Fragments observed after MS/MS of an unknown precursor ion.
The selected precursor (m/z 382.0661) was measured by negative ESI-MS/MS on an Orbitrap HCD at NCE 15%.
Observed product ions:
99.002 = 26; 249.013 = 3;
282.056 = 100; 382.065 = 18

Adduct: [M-H]-
Neutral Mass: 383.0740
Precursor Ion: C19H13FN3O3S-
Fragments: 99.002 C3H3N2S-
Formula: C19H14FN3O3S
Rdbe: 14
Class: Isoindoles and derivatives / Isoindolines
Groups: amide; lactam; phenol; benzene ring; thiazole; aryl fluoride
Smiles: c12ccccc1C(=O)N(C(C(=O)Nc1nccs1)c1cc(F)ccc1O)C2
